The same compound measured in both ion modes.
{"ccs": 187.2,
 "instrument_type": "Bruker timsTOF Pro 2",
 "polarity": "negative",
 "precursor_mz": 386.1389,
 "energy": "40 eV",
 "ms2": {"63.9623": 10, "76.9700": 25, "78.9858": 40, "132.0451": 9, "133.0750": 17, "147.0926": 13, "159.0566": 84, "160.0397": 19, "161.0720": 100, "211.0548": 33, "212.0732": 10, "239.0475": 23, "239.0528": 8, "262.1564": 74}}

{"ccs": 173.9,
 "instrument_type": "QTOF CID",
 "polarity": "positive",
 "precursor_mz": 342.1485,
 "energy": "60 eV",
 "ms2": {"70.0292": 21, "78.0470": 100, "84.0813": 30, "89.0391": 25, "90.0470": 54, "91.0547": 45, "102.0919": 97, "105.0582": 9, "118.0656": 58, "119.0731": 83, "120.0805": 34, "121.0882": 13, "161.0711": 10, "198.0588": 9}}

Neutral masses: 341.1407 from 386.1389 as [M+HCOO]-, 341.1412 from 342.1485 as [M+H]+.
Identify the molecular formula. C15H23N3O4S
Identify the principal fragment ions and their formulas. from the [M+H]+ precursor, 119.0731 C8H9N+, 118.0656 C8H8N+, 102.0919 C5H12NO+, 90.0470 C7H6+, 78.0470 C6H6+
Top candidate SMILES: CC1COCCN1C(=O)NCc1cccc(N(C)S(C)(=O)=O)c1
